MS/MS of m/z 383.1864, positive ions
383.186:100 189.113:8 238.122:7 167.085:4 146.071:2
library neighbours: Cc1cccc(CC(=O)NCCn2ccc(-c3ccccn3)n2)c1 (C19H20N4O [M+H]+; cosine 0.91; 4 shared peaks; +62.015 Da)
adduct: [M+H]+
formula: C24H22N4O
fragments: 238.122 C16H16NO+; 189.113 C10H13N4+; 167.085 C13H11+
smiles: O=C(NCCn1cc(-c2cccnc2)cn1)C(c1ccccc1)c1ccccc1
instrument: Orbitrap ID-X
collision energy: NCE 20%
